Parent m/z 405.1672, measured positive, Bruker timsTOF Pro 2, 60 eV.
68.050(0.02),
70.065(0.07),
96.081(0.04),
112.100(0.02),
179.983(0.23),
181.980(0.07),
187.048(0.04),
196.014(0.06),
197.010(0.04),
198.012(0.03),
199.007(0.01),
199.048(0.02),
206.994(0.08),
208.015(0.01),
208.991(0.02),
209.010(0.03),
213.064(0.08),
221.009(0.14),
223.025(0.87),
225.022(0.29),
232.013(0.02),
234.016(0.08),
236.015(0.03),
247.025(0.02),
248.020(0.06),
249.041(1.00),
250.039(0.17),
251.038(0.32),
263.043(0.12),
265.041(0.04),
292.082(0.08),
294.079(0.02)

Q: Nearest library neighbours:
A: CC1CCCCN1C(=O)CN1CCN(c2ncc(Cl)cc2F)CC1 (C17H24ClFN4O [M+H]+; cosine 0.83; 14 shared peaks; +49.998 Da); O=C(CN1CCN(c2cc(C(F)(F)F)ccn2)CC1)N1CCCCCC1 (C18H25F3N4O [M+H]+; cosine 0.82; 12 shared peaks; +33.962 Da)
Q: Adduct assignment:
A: [M+H]+
Q: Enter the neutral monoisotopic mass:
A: 404.1591
Q: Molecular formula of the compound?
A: C18H24ClF3N4O
Q: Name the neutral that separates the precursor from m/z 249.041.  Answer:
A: C8H16N2O
Q: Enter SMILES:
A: C(F)(F)(F)c1cnc(N2CCN(C(C)C(=O)N3CCCCC3)CC2)c(Cl)c1
